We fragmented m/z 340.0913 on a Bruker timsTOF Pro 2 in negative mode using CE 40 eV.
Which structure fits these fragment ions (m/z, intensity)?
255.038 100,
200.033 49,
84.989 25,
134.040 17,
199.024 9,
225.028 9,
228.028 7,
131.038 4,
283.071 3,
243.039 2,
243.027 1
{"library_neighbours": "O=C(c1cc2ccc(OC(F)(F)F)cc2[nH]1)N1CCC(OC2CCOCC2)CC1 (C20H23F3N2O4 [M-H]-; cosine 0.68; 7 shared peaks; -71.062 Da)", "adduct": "[M-H]-", "candidate_formulas": "C13H11N9O3 (+0.3 ppm), C15H14F3N3O3 (-0.4 ppm), C12H18ClF6NO (+1.4 ppm), C12H21ClF5NS (-5.2 ppm), C14H19ClF3NO3 (-5.8 ppm); 81 CHNOPSFCl formulas within 10 ppm", "formula": "C15H14F3N3O3", "precursor_ion": "C15H13F3N3O3-", "fragments": "255.038 C11H6F3N2O2-; 228.028 C10H5F3NO2-; 225.028 C10H4F3N2O-; 200.033 C9H5F3NO-; 84.989 CF3O-", "groups": "amide, benzene ring, indole, trifluoromethyl", "smiles": "O=C(c1cc2ccc(OC(F)(F)F)cc2[nH]1)N1CC(C(=O)NC)C1"}
